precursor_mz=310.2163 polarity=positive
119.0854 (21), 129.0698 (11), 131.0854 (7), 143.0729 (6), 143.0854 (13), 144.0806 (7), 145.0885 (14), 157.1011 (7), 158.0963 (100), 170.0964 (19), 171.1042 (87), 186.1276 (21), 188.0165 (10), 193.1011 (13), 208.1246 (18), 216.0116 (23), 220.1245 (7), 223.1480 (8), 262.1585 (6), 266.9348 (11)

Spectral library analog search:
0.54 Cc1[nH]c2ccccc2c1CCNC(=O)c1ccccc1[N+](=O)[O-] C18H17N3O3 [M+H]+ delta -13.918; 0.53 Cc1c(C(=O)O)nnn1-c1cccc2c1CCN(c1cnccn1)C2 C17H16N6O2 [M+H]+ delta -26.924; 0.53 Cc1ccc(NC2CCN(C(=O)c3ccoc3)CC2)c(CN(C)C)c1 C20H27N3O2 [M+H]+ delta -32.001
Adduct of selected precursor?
[M+H]+
exact_mass_neutral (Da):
309.2093
Formula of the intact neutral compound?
C21H27NO
Major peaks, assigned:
186.1276 C13H16N+; 171.1042 C12H13N+; 158.0963 C11H12N+
Deduced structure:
Cc1cc(C)cc(C(O)(c2cc(C)cc(C)c2)C2CCCN2)c1
Instrument:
Orbitrap ID-X
Energy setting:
60% (normalized)
